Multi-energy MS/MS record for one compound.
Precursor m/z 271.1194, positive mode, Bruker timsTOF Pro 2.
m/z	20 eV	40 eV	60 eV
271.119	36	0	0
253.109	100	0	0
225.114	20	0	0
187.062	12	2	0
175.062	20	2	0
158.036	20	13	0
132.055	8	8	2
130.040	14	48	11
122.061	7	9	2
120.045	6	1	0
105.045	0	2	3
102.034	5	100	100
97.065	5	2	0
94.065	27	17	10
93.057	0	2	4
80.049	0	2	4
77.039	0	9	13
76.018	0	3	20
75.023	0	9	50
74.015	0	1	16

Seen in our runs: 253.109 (C14H13N4O+) tops the low-energy scan, 102.034 (C7H4N+) tops the high-energy scan.
ADDUCT: [M+H]+
FRAGMENTS: 253.109 C14H13N4O+; 225.114 C13H13N4+; 187.062 C9H7N4O+; 175.062 C8H7N4O+; 158.036 C8H4N3O+; 130.040 C7H4N3+; 102.034 C7H4N+; 94.065 C6H8N+
FORMULA: C14H14N4O2
SMILES: O=C(c1nnc2ccccc2n1)N1CC(O)C2(CC2)C1
NAME: 5-(1,2,4-benzotriazine-3-carbonyl)-5-azaspiro[2.4]heptan-7-ol
